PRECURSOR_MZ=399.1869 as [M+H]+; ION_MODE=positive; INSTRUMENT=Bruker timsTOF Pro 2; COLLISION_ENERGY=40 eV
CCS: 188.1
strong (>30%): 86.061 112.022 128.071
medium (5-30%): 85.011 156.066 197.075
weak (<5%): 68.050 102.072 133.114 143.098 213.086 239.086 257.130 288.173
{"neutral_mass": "398.1788", "formula": "C18H27FN4O3S", "smiles": "CC(=O)N1CC(O)CC1C(=O)N(C)CC1CC(F)CN1Cc1scnc1C"}
